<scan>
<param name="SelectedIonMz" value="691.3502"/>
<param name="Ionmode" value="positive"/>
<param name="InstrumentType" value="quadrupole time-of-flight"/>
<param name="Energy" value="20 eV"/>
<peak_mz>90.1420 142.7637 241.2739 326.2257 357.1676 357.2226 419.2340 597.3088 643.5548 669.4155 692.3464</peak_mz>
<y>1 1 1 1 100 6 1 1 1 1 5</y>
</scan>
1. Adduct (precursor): [2M+Na]+
2. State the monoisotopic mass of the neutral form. 334.1794
3. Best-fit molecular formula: C20H22N4O
4. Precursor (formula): C40H44N8NaO2+
5. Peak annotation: 357.1676 C20H22N4NaO+
